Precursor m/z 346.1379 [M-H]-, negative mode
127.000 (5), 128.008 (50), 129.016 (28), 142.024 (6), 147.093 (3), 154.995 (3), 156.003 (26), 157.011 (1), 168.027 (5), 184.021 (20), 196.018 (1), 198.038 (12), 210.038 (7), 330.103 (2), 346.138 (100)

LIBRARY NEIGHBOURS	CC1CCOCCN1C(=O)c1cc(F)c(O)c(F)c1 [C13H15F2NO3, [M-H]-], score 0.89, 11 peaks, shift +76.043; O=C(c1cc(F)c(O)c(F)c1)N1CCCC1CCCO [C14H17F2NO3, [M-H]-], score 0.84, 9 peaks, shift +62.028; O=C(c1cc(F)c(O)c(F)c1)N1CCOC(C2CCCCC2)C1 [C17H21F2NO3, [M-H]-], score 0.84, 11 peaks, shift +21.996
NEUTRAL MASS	347.1445
FORMULA	C18H19F2N3O2
SMILES	Cc1cccc(N2CCN(C(=O)c3cc(F)c(O)c(F)c3)C(C)C2)n1
INSTRUMENT	Bruker timsTOF Pro 2
COLLISION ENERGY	40 eV
CCS	190.0
